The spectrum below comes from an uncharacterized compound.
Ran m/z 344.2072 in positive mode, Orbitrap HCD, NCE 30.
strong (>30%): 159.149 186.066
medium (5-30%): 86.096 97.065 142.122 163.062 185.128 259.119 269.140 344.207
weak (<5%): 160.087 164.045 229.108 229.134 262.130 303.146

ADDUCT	[M+H]+
NEUTRAL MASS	343.2008
FRAGMENTS	269.140 C15H17N4O+, 186.066 C10H8N3O+, 185.128 C9H17N2O2+, 163.062 C7H7N4O+, 159.149 C8H19N2O+, 142.122 C8H16NO+, 97.065 C6H9O+, 86.096 C5H12N+
FORMULA	C18H25N5O2
SMILES	COCCN1CCC(NC(=O)c2cnn(-c3ccccc3)c2N)CC1
